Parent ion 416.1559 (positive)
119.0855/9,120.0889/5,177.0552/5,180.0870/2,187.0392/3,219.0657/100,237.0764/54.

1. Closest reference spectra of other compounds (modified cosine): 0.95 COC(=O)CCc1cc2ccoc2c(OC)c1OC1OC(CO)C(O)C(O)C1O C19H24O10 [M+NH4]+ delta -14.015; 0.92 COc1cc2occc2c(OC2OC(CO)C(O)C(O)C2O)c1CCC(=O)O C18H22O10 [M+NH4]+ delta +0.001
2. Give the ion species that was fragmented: [M+NH4]+
3. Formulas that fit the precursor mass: C21H25Cl2FO2 (+1.3 ppm), C18H26Cl2F2O3 (-1.6 ppm), C18H22O10 (+2.0 ppm), C12H23F4N2O6P (-2.3 ppm), C19H21ClF2N2O3 (+3.0 ppm); 88 CHNOPSFCl formulas within 5 ppm
4. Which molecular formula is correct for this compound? C18H22O10
5. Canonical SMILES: COc1c(OC2OC(CO)C(O)C(O)C2O)c(CCC(=O)O)cc2ccoc12
6. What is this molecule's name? Cnidioside B
7. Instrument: Orbitrap ID-X
8. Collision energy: NCE 15%
